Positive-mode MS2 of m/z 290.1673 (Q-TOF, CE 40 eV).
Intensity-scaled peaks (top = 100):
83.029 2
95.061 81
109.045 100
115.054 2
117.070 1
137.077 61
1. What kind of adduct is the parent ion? [M+H]+
2. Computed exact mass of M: 289.1590
3. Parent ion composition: C16H21FN3O+
4. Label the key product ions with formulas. 137.077 C9H10F+, 109.045 C7H6F+, 95.061 C5H7N2+
5. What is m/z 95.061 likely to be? C5H7N2+
6. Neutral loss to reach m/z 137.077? C7H11N3O
7. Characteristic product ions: 109.045 = fluorobenzyl
8. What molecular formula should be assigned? C16H20FN3O
9. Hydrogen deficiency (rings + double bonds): 8
10. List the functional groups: amide, benzene ring, imidazole, aryl fluoride
11. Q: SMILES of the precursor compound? CN(Cc1nccn1C)C(=O)C(C)(C)c1ccccc1F
12. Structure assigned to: 2-(2-fluorophenyl)-N,2-dimethyl-N-[(1-methyl-1H-imidazol-2-yl)methyl]propanamide
